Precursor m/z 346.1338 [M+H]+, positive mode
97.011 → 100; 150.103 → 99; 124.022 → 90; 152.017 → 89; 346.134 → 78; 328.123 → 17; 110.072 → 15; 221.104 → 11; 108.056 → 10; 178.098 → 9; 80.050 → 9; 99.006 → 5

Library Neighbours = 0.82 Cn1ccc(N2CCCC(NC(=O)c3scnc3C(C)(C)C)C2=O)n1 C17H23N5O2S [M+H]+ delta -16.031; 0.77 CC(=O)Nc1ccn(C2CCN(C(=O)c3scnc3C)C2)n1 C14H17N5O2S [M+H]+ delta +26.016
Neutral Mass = 345.1259
Candidate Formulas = C14H13F2N9 (+0.9 ppm), C16H19N5O2S (+1.7 ppm), C15H21ClFN3O3 (+2.8 ppm), C14H24N3O3PS (-3.1 ppm), C19H21FNO2P (-8.3 ppm); 67 CHNOPSFCl formulas within 10 ppm
Formula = C16H19N5O2S
Fragments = 328.123 C16H18N5OS+, 221.104 C10H13N4O2+, 178.098 C9H12N3O+, 152.017 C7H6NOS+, 150.103 C8H12N3+, 124.022 C6H6NS+, 110.072 C5H8N3+, 108.056 C5H6N3+
Groups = amide; lactam; pyrazole; thiazole
Smiles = c1cc(N2CCCC(NC(=O)c3scnc3C3CC3)C2=O)nn1C
Instrument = Bruker timsTOF Pro 2
Collision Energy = 20/40/60 eV combined
Ccs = 182.6
